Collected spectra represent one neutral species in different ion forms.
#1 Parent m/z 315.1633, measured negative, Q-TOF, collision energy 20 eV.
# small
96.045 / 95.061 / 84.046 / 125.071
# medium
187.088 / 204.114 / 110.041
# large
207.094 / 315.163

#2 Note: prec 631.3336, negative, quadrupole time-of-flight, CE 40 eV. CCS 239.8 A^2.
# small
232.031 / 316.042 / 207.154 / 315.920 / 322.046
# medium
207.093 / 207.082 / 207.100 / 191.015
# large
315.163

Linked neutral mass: 316.1706 from 315.1633 as [M-H]-, 316.1704 from 631.3336 as [2M-H]-
1. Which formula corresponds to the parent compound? C17H21FN4O
2. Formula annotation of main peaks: from the [2M-H]- precursor, 315.163 C17H20FN4O-; 207.093 C11H12FN2O-
3. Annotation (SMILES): CCc1cc(CNC(=O)C2CCN(c3ccccc3F)C2)[nH]n1
